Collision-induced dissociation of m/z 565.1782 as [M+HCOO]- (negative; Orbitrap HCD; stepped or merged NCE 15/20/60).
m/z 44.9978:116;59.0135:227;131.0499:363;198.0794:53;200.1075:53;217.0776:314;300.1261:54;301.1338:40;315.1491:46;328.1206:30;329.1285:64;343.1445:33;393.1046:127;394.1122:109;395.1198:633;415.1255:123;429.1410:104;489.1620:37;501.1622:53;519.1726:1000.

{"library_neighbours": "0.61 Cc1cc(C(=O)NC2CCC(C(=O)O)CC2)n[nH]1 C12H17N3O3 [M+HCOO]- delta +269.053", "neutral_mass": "520.1821", "formula": "C26H27F3N2O6", "class": "N-alkylindoles", "name": "Tezacaftor", "smiles": "OCC(C)(C)c1cc2cc(NC(=O)C3(c4ccc5c(c4)OC(F)(F)O5)CC3)c(F)cc2n1CC(O)CO"}
